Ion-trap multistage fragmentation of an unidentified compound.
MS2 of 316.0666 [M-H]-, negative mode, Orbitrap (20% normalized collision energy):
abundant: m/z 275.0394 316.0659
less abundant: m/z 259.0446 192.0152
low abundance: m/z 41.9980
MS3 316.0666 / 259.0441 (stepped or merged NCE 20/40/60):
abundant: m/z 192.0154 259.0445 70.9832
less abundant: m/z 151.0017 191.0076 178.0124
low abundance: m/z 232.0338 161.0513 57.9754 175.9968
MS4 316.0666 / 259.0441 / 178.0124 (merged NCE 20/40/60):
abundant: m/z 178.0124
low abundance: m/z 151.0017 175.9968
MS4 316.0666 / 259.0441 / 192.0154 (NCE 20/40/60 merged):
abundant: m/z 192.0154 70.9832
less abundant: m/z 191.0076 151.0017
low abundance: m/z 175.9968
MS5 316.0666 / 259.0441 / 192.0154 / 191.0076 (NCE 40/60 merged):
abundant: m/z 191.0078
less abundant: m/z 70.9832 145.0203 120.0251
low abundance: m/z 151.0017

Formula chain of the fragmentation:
C14H11FN5OS-, minus C2H3NO gives C12H8FN4S-, minus C3H3N3 gives C9H5FNS-
C14H11FN5OS-, minus C2H3NO gives C12H8FN4S-, minus C3H3N2 gives C9H5FN2S-, minus H gives C9H4FN2S-
- State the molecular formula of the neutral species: C14H12FN5OS
- So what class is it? Azoles / Thiazoles
- Which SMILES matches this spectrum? c1sc(NN=C(C)c2nonc2C)nc1-c1ccc(F)cc1
